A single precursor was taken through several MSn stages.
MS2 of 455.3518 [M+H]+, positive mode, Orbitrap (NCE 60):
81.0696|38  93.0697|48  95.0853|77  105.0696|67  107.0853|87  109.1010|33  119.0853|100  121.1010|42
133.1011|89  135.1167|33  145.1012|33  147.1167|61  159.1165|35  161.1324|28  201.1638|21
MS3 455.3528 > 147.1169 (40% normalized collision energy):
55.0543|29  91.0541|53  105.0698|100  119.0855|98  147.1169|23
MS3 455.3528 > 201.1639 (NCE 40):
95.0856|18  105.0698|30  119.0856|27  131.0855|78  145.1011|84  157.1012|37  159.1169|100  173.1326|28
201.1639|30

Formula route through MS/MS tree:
C30H47O3+ -(C19H32O3)-> C11H15+
C30H47O3+ -(C15H26O3)-> C15H21+
1. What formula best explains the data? C30H46O3
2. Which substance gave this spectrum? 3-Hydroxy-11-ursen-28,13-olide
3. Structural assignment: CC1CCC23CCC4(C)C5(C)CCC6C(C)(C)C(O)CCC6(C)C5C=CC4(OC2=O)C3C1C
4. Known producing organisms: Eucalyptus tereticornis, Eucalyptus camaldulensis
